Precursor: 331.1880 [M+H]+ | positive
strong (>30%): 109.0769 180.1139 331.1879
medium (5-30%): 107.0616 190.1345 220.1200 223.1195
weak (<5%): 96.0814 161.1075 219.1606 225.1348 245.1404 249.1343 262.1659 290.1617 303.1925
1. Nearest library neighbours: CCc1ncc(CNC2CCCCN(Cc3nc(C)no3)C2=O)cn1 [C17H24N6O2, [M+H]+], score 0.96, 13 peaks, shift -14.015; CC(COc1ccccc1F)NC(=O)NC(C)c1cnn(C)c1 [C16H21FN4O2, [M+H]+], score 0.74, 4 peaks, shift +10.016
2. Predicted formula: C16H22N6O2
3. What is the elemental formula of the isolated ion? C16H23N6O2+
4. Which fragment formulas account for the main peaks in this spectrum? 223.1195 C10H15N4O2+, 180.1139 C9H14N3O+, 109.0769 C6H9N2+
5. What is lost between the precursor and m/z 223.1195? C6H8N2
6. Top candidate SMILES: Cc1ncc(CNC2CCCCN(Cc3nc(C)no3)C2=O)cn1
7. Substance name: 1-[(3-methyl-1,2,4-oxadiazol-5-yl)methyl]-3-{[(2-methylpyrimidin-5-yl)methyl]amino}azepan-2-one
8. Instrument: Bruker timsTOF Pro 2
9. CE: 20 eV
10. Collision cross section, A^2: 171.1
